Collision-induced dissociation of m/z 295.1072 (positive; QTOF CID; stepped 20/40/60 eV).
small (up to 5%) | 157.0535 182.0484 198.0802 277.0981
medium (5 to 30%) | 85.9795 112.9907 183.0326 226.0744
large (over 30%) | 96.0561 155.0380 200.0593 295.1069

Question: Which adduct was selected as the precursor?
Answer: [M+H]+
Question: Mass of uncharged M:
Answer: 294.0996
Question: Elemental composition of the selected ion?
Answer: C12H16ClN6O+
Question: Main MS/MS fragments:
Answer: 226.0744 C10H13ClN3O+, 200.0593 C8H11ClN3O+, 183.0326 C8H8ClN2O+, 155.0380 C7H8ClN2+, 112.9907 C4H2ClN2+, 96.0561 C4H6N3+
Question: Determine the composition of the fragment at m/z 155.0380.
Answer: C7H8ClN2+
Question: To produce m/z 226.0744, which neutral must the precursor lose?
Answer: C2H3N3
Question: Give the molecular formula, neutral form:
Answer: C12H15ClN6O
Question: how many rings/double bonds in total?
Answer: 8
Question: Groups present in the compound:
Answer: amide; pyrimidine; aryl chloride
Question: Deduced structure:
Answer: CC(C)c1ncc(Cl)c(C(=O)NC(C)c2nc[nH]n2)n1
